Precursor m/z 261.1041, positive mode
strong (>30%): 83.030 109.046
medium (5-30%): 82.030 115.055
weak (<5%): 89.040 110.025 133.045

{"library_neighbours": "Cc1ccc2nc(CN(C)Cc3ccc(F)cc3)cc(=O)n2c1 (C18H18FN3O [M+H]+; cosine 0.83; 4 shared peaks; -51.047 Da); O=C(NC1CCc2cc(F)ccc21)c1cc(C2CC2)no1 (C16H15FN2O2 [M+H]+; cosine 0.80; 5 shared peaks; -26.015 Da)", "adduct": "[M+H]+", "formula": "C14H13FN2O2", "precursor_ion": "C14H14FN2O2+", "smiles": "c1ccc(C2CN(C(=O)c3cc(C)no3)C2)c(F)c1", "name": "5-[3-(2-fluorophenyl)azetidine-1-carbonyl]-3-methyl-1,2-oxazole", "instrument": "Bruker timsTOF Pro 2", "collision_energy": "60 eV", "ccs": "157.7"}
